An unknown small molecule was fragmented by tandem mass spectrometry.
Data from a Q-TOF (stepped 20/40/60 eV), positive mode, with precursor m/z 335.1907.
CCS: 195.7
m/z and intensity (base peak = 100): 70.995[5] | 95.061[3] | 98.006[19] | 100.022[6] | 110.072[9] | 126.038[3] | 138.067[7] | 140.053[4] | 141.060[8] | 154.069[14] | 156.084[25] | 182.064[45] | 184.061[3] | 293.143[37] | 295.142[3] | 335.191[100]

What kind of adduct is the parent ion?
[M+H]+
Losses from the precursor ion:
C3H6 (propene) to 293.143
Which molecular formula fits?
C17H26N4OS
Best-matching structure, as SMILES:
Cc1nc(C(C)(C)C)sc1C(=O)Nc1c(C)nn(C(C)C)c1C
